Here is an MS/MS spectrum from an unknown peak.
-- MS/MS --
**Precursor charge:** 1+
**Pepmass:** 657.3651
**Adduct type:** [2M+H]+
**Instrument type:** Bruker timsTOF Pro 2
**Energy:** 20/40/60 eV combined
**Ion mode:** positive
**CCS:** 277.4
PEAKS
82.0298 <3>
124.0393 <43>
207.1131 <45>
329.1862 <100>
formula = C19H24N2O3
smiles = n1oc(C)c(C(=O)N2CCC(Oc3cc(C)ccc3C)CC2)c1C
